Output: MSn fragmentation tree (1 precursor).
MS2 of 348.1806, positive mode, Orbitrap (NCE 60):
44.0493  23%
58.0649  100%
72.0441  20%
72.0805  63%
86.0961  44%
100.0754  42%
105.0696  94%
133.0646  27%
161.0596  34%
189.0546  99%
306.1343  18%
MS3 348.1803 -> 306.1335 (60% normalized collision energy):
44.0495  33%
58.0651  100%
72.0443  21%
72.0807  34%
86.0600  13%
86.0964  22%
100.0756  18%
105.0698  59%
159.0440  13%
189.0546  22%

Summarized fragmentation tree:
C19H26NO5+ -(C3H6)-> C16H20NO5+
Question: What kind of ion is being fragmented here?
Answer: [M+H]+
Question: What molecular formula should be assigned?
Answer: C19H25NO5
Question: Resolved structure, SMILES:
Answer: CCN(CC)C(=O)COc1ccc2oc(C)c(C(=O)OC(C)C)c2c1
